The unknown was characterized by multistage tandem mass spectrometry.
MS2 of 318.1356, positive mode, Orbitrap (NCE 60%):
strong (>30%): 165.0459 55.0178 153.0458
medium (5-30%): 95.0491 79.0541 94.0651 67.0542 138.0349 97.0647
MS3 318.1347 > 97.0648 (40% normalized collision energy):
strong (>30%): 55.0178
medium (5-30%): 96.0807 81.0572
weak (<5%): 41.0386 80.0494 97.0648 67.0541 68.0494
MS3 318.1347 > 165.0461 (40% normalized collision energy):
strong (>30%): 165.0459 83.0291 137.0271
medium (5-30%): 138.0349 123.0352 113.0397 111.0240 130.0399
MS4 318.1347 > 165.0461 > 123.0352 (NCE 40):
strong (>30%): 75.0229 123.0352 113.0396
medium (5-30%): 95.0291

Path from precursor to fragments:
C15H17FN5O2+ -(C9H8FN5O)-> C6H9O+
C15H17FN5O2+ -(C7H11N3O)-> C8H6FN2O+ -(C2H2O)-> C6H4FN2+
ADDUCT: [M+H]+
FORMULA: C15H16FN5O2
SMILES: OC1(Cn2ccnn2)CCN(c2nc3c(F)cccc3o2)CC1
